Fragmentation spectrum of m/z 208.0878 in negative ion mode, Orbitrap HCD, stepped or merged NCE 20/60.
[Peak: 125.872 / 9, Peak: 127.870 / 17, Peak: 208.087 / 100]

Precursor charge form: [M-H]-
Molecule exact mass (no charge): 209.0953
Write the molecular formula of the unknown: C13H11N3
